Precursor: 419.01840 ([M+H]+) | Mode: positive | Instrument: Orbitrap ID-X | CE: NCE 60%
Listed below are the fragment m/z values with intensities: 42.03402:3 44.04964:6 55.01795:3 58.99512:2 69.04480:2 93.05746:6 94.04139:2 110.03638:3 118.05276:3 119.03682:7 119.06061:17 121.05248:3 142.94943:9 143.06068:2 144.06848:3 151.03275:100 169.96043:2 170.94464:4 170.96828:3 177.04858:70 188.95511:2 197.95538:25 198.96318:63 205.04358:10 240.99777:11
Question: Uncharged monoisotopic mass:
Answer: 418.0099
Question: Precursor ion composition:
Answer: C17H16BrN4O2S+
Question: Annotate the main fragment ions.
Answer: 240.99777 C9H10BrN2O+, 205.04358 C10H9N2OS+, 197.95538 C7H5BrNO+, 177.04858 C9H9N2S+, 151.03275 C7H7N2S+, 142.94943 C5H4Br+, 119.06061 C7H7N2+, 119.03682 C7H5NO+
Question: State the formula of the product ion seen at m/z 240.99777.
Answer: C9H10BrN2O+
Question: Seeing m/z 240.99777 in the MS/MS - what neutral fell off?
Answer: C8H6N2OS
Question: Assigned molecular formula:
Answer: C17H15BrN4O2S
Question: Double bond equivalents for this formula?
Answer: 12
Question: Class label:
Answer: Organoheterocyclic compounds / Benzimidazoles
Question: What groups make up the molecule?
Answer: amide; phenol; thioether; benzene ring; imidazole; aryl bromide
Question: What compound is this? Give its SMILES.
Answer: c1ccc2[nH]c(SC(C)C(=O)NN=Cc3cc(Br)ccc3O)nc2c1
Question: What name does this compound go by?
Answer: KH7
